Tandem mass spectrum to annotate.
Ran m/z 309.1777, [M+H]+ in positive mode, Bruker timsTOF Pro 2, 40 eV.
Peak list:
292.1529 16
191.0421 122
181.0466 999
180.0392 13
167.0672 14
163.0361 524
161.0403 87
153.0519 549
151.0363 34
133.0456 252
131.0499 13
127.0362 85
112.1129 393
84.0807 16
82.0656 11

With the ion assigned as [M+H]+, the free molecule has mass 309.1777 - 1.0073 = 308.1704.
10 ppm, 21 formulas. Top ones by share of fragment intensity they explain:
C12H28N4OS2 -0.1 ppm, 52%
C17H22F2N2O +1.3 ppm, 96%
C7H20F4N8O +2.6 ppm, 52%
C11H24N4O6 +2.7 ppm, 84%
C20H21FN2 +5.0 ppm, 56%
Result: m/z 161.0403 explained (C10H6FO+, C17H22F2N2O); not explained (C11H24N4O6).
Assigned: C17H22F2N2O; ppm error +1.3; rings + double bonds 7.
So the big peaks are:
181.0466 C10H7F2O+, loss of C7H16N2
163.0361 C10H5F2+, loss of C7H18N2O
161.0403 C10H6FO+, loss of C7H17FN2
153.0519 C9H7F2+, loss of C8H16N2O
151.0363 C9H5F2+, loss of C8H18N2O
127.0362 C7H5F2+, loss of C10H18N2O
112.1129 C7H14N+, loss of C10H9F2NO
Bond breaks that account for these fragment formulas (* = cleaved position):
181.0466 *C(=O)C1CC1c1cccc(F)c1F
153.0519 *C1CC1c1cccc(F)c1F
151.0363 *C1CC1c1cccc(F)c1F
127.0362 *C(*)c1cccc(F)c1F
So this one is 1-{1-[2-(2,3-difluorophenyl)cyclopropanecarbonyl]piperidin-3-yl}ethan-1-amine, C17H22F2N2O, with SMILES CC(N)C1CCCN(C(=O)C2CC2c2cccc(F)c2F)C1.
Similar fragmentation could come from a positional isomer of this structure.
